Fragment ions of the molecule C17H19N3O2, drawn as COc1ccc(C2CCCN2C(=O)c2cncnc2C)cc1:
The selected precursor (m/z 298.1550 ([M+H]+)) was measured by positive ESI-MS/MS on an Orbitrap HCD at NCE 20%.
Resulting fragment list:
| m/z | rel. int. |
|---|---|
| 121.0396 | 26 |
| 123.0551 | 8 |
| 161.0961 | 27 |
| 176.1071 | 100 |
| 178.0612 | 4 |
| 178.1226 | 4 |
| 190.0974 | 13 |
| 229.0973 | 38 |
| 257.1285 | 3 |
| 298.1552 | 45 |
